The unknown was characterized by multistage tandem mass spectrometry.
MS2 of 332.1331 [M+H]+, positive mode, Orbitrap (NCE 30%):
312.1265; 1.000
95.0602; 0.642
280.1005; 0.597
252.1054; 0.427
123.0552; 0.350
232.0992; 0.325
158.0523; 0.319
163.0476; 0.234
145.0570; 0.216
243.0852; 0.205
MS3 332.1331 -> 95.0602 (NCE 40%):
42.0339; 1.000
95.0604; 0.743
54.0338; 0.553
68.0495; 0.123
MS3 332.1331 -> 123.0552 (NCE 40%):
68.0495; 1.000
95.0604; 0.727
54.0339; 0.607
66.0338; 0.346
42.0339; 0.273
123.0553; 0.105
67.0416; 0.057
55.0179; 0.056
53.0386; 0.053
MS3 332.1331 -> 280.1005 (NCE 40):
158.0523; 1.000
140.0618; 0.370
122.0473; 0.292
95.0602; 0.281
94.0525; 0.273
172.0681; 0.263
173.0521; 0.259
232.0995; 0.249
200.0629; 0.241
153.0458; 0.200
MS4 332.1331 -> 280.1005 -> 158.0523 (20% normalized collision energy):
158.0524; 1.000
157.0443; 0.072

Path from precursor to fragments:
C13H17F3N5O2+ -(C8H10F3N3O2)-> C5H7N2+
C13H17F3N5O2+ -(C7H10F3N3O)-> C6H7N2O+
C13H17F3N5O2+ -(CH5FO)-> C12H12F2N5O+ -(C6H6N2O)-> C6H6F2N3+
Assigned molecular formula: C13H16F3N5O2
Please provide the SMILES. COC(C(=O)NCc1cc(C(F)(F)F)nn1C)c1cnn(C)c1
